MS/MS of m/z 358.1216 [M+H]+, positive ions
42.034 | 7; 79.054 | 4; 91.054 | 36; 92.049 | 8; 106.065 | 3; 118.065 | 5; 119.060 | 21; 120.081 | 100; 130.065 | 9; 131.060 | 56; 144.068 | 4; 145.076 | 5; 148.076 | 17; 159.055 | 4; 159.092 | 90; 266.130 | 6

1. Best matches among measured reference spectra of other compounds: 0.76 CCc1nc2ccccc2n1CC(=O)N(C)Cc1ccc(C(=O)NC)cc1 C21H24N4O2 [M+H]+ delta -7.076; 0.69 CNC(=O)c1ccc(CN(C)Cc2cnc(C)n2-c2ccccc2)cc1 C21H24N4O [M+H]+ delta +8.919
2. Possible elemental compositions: C18H19N3O3S (-1.1 ppm), C9H21FN7O3PS (-1.4 ppm), C19H12FN7 (+1.4 ppm), C10H18ClF6N5 (-3.3 ppm), C9H19F4N3O7 (-4.5 ppm); 44 CHNOPSFCl formulas within 5 ppm
3. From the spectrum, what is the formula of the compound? C18H19N3O3S
4. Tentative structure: CN(C(=O)CN1c2ccccc2N(C2CC2)S1(=O)=O)c1ccccc1
5. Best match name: 2-(3-cyclopropyl-2,2-dioxo-1,3-dihydro-2lambda6,1,3-benzothiadiazol-1-yl)-N-methyl-N-phenylacetamide
6. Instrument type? Orbitrap ID-X
7. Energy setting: NCE 60%
